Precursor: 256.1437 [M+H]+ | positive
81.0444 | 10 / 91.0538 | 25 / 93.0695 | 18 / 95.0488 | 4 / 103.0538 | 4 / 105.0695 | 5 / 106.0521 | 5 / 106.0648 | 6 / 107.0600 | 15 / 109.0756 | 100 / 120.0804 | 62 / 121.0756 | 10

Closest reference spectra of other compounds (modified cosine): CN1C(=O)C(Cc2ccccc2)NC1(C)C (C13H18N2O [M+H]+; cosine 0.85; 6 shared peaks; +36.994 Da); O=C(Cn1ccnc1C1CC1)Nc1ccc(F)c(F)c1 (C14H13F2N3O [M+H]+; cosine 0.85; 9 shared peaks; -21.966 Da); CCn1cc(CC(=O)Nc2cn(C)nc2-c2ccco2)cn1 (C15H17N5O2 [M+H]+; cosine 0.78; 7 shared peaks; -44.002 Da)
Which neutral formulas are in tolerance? C7H21N5O3S (-0.3 ppm), C10H17F4N3 (+2.2 ppm), C15H17N3O (-2.9 ppm), C8H14FN9 (+3.2 ppm), C7H19ClFN7 (-4.0 ppm)
Which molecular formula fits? C15H17N3O
Formula, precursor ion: C15H18N3O+
Which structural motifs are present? amide, benzene ring, imidazole
Top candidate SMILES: Cc1ccccc1NC(=O)Cn1ccnc1C1CC1
Name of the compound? 2-(2-cyclopropyl-1H-imidazol-1-yl)-N-(2-methylphenyl)acetamide
Which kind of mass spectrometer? Orbitrap ID-X
Which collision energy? NCE 60%
